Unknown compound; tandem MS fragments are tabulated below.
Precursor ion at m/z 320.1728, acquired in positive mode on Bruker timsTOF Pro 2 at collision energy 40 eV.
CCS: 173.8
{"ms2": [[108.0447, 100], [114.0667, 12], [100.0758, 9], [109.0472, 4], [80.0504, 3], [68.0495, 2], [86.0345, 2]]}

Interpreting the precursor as [M+H]+ gives M = 320.1728 - 1.0073, i.e. 319.1655 Da.
21 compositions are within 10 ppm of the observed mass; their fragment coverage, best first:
C12H22FN5O4 -0.2 ppm, 100%
C13H26N3O4P -1.8 ppm, 100%
C15H21N5O3 +3.4 ppm, 100%
C12H25N5O3S -7.2 ppm, 100%
Tie-break: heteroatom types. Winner C15H21N5O3 (+3.4 ppm, RDBE 8); runner-up C12H22FN5O4 needs more element kinds.
Fragments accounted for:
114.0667 C4H8N3O+, loss of C11H14N2O2
108.0447 C6H6NO+, loss of C9H16N4O2
100.0758 C5H10NO+, loss of C10H12N4O2
80.0504 C5H6N+, loss of C10H16N4O3
Matched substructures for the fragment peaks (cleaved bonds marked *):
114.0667 *c1n[nH]c(=O)n1CC
108.0447 *C(=O)c1cc[nH]c1C
100.0758 *C1CC(OC)CN1*
80.0504 *c1cc[nH]c1C
In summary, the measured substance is CCn1c(C2CC(OC)CN2C(=O)c2cc[nH]c2C)n[nH]c1=O, of composition C15H21N5O3.
